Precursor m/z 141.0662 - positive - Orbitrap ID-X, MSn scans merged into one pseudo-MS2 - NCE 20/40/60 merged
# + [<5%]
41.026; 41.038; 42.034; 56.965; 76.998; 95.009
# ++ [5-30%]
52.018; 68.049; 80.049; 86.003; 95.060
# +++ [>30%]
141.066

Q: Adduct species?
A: [M+H]+
Q: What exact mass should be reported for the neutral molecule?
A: 140.0586
Q: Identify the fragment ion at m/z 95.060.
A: C5H7N2+
Q: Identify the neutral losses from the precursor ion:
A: CH2O2 (formic acid (or H2O + CO)) to 95.060
Q: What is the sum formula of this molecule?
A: C6H8N2O2
Q: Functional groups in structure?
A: carboxylic acid, imidazole
Q: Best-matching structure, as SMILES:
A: CCc1ncc(C(=O)O)[nH]1
